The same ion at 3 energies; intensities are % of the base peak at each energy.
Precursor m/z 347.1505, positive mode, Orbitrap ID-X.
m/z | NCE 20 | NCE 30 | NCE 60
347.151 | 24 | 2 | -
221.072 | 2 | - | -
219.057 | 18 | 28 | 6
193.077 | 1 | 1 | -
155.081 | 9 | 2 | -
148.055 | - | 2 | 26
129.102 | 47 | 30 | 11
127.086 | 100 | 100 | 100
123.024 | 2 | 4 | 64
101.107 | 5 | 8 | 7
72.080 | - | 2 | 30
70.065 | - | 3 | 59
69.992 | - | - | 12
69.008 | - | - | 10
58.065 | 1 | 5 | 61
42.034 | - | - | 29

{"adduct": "[M+H]+", "fragments": "219.057 C11H8FN2O2+, 148.055 C9H7FN+, 129.102 C6H13N2O+, 127.086 C6H11N2O+, 72.080 C4H10N+, 70.065 C4H8N+, 58.065 C3H8N+, 42.034 C2H4N+", "formula": "C17H19FN4O3", "smiles": "Cc1c(NC(=O)N2CC(=O)N(C)C(C)C2)noc1-c1ccccc1F"}
